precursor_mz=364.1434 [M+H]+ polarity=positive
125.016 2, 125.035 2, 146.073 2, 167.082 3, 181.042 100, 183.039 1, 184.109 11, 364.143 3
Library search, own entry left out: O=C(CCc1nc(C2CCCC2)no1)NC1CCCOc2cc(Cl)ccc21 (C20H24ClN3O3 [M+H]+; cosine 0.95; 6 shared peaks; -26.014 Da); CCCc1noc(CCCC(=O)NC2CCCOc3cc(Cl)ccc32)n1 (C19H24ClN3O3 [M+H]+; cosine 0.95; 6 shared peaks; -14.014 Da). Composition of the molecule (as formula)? C18H22ClN3O3. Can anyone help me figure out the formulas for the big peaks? 184.109 C8H14N3O2+; 181.042 C10H10ClO+; 167.082 C8H11N2O2+. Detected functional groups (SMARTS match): amide; benzene ring; aryl chloride. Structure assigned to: N-(8-chloro-2,3,4,5-tetrahydro-1-benzoxepin-5-yl)-3-[3-(propan-2-yl)-1,2,4-oxadiazol-5-yl]propanamide. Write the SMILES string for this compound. CC(C)c1noc(CCC(=O)NC2CCCOc3cc(Cl)ccc32)n1. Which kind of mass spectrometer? Bruker timsTOF Pro 2. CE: 20 eV.
